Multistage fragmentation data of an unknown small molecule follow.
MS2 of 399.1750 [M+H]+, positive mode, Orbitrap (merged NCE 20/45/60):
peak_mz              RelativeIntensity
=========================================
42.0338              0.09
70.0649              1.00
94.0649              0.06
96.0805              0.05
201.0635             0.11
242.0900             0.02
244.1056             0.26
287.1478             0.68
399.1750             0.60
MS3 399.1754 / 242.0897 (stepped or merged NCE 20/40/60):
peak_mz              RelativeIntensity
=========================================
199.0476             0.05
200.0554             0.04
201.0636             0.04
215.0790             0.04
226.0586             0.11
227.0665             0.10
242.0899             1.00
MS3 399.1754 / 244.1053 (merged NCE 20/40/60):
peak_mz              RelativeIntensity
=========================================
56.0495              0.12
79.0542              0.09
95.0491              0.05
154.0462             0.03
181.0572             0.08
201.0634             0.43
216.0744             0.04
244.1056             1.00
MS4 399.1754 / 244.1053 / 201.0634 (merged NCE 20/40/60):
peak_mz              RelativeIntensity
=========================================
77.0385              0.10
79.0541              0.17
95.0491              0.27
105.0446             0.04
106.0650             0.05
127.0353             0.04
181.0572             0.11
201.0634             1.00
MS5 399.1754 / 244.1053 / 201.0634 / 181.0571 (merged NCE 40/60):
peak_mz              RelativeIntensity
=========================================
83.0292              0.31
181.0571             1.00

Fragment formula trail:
C17H22F3N6O2+, minus C6H11N3O2 gives C11H11F3N3+
C17H22F3N6O2+, minus C6H9N3O2 gives C11H13F3N3+, minus C2H5N gives C9H8F3N2+, minus FH gives C9H7F2N2+
formula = C17H21F3N6O2
smiles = O=C(CN1CCC(c2nc(C(F)(F)F)n3c2CNCC3)CC1)Nc1ccon1
